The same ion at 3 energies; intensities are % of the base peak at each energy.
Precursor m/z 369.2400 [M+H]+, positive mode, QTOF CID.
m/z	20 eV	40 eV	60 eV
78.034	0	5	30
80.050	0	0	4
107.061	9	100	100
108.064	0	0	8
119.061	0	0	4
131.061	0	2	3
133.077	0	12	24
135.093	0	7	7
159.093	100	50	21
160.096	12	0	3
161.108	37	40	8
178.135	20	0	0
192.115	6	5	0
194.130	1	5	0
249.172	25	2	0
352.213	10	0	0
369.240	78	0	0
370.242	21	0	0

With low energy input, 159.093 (C10H11N2+) is the prominent product ion; with high energy input, 107.061 (C6H7N2+) is.
1. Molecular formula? C20H28N6O
2. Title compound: (5R,6S)-6-(1-ethyl-1H-pyrazol-4-yl)-5-{[1-(pyridin-2-yl)piperidin-4-yl]amino}piperidin-2-one
3. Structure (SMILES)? CCn1cc(C2NC(=O)CCC2NC2CCN(c3ccccn3)CC2)cn1
